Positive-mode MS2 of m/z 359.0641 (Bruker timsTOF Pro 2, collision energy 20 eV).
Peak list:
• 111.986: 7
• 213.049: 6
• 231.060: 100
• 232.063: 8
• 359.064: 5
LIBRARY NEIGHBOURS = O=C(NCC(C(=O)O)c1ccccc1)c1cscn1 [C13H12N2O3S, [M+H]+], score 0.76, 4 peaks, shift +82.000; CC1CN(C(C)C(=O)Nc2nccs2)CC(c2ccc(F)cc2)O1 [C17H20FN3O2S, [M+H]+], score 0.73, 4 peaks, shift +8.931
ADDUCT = [M+H]+
NEUTRAL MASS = 358.0558
CANDIDATE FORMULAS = C13H7FN8O4 (-1.7 ppm), C12H15Cl2F3N4O (-1.9 ppm), C16H14N4O2S2 (+2.8 ppm), C12H14N4O7S (-4.2 ppm), C18H12F2N2O2S (-5.4 ppm); 153 CHNOPSFCl formulas within 10 ppm
FORMULA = C16H14N4O2S2
FRAGMENTS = 231.060 C12H11N2OS+; 213.049 C12H9N2S+; 111.986 C4H2NOS+
SMILES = O=C(NCC(NC(=O)c1cscn1)c1ccccc1)c1cscn1
